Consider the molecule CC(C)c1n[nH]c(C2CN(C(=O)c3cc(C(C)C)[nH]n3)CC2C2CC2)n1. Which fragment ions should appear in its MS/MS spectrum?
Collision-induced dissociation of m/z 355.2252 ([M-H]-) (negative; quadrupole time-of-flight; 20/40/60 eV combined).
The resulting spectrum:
ABUNDANT (> 30 %): [219.162,355.225]
LESS ABUNDANT (5–30 %): [176.119,190.135]
LOW ABUNDANCE (≤ 5 %): [109.077,152.082,160.088,164.083,174.103,203.129]
Collision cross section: 206.4
